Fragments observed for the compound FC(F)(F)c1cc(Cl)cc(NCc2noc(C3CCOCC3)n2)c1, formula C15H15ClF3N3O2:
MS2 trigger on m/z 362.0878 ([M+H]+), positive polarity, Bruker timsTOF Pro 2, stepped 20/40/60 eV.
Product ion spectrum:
145.0266 : 6 (C7H4F3+), 160.9970 : 7, 172.0376 : 6 (C8H5F3N+), 173.0443 : 6 (C8H6F3N+), 208.0142 : 100, 214.0595 : 15 (C9H7F3N3+), 326.1122 : 7 (C15H15F3N3O2+), 327.1193 : 15 (C15H16F3N3O2+)
CCS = 174.7
